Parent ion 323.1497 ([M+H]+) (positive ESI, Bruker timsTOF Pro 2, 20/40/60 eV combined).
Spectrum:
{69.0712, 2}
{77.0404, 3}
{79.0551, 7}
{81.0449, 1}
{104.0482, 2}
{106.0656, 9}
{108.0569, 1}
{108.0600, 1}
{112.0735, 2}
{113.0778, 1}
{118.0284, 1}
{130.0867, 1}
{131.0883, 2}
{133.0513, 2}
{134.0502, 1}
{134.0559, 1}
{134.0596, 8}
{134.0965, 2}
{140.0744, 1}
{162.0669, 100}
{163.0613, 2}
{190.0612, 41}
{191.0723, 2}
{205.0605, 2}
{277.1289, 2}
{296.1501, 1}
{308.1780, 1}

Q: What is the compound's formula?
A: C18H18N4O2
Q: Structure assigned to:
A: N-(2,3-dihydro-1H-inden-5-yl)-2-{5-methyl-7-oxo-4H,7H-pyrazolo[1,5-a]pyrimidin-6-yl}acetamide
Q: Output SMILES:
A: Cc1[nH]c2ccnn2c(=O)c1CC(=O)Nc1ccc2c(c1)CCC2
